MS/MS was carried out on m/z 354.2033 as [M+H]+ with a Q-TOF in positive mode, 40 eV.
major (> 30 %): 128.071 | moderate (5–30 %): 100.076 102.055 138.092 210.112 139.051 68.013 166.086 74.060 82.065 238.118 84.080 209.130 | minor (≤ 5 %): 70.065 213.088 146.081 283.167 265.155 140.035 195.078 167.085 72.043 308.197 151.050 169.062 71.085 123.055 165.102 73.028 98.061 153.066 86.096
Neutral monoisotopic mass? 353.1951
Precursor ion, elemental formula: C17H28N3O5+
Top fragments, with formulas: 210.112 C11H16NO3+; 138.092 C8H12NO+; 128.071 C6H10NO2+; 102.055 C4H8NO2+; 100.076 C5H10NO+
What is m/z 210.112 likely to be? C11H16NO3+
From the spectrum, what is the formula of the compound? C17H27N3O5
Rings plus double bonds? 6
Structure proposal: CCC(CC)c1cc(C(=O)N2CCOC(CN(C)CC(=O)O)C2)on1
